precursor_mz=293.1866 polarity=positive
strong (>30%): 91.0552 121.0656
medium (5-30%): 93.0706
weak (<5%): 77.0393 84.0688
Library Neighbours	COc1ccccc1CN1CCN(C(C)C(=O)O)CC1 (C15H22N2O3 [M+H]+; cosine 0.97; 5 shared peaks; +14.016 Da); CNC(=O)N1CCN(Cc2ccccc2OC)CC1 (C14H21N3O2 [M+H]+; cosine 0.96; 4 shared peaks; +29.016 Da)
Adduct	[M+H]+
Candidate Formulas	C13H25FN2O4 (-1.8 ppm), C16H24N2O3 (+2.2 ppm), C15H29ClO3 (-4.1 ppm), C14H21FN6 (-6.3 ppm); 13 CHNOPSFCl formulas within 10 ppm
Formula	C16H24N2O3
Smiles	C(CC)(C(=O)O)N1CCN(Cc2ccccc2OC)CC1
Name	2-{4-[(2-methoxyphenyl)methyl]piperazin-1-yl}butanoic acid
Instrument	Bruker timsTOF Pro 2
Collision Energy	40 eV
Ccs	167.8
